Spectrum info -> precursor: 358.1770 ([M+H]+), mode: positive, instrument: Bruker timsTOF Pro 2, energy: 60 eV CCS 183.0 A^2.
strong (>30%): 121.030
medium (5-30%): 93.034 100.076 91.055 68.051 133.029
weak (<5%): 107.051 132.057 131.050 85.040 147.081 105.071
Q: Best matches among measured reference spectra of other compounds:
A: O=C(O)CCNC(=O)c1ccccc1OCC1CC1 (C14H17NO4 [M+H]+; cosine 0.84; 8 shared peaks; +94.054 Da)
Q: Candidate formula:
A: C19H23N3O4
Q: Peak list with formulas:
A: 121.030 C7H5O2+, 100.076 C5H10NO+, 93.034 C6H5O+
Q: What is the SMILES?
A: COC1CC(c2nnc(C)o2)N(C(=O)c2ccccc2OC2CCC2)C1
Q: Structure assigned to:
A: 2-[(2R,4S)-1-(2-cyclobutoxybenzoyl)-4-methoxypyrrolidin-2-yl]-5-methyl-1,3,4-oxadiazole
